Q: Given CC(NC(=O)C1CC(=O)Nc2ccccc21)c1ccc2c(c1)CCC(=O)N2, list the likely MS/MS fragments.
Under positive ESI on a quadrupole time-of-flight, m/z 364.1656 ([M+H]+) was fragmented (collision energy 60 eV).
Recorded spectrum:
174.0924:100[C11H12NO+] 132.0816:57[C9H10N+] 129.0715:10[C10H9+] 146.0606:9[C9H8NO+] 128.0505:9[C9H6N+] 131.0735:9[C9H9N+]
